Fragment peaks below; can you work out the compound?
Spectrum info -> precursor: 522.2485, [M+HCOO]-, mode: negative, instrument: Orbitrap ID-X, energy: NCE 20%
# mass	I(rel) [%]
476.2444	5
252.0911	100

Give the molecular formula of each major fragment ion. 476.2444 C24H35ClN5O3-; 252.0911 C12H15ClN3O-
Which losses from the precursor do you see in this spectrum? CH2O2 (formic acid from the adduct) to 476.2444
Identify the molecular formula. C24H36ClN5O3
Equivalents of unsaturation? 9
Moieties: amide; tertiary amine; urea; benzene ring; piperidine; piperazine; aryl chloride
Assigned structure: C1CN(C(=O)NC2CCN(C(=O)C(CC)CC)CC2)CCN1CC(=O)Nc1ccccc1Cl
